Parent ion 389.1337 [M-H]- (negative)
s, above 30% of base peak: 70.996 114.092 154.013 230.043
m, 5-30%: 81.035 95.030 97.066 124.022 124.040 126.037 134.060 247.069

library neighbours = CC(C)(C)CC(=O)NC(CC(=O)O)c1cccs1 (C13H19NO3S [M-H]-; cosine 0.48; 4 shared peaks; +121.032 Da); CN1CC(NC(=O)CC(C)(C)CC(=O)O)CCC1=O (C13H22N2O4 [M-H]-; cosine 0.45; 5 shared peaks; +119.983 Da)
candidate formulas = C17H27ClF4OS (+0.6 ppm), C20H23FN2O3S (-0.9 ppm), C11H22F3N6O4P (+4.5 ppm), C14H28ClFN2O5S (+4.7 ppm), C13H25F3N4O2S2 (+9.9 ppm); 138 CHNOPSFCl formulas within 10 ppm
formula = C20H23FN2O3S
smiles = CC(C)(CC(=O)O)CC(=O)NC1CCCc2nc(-c3ccc(F)cc3)sc21
instrument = Bruker timsTOF Pro 2
collision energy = 60 eV
ccs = 197.9
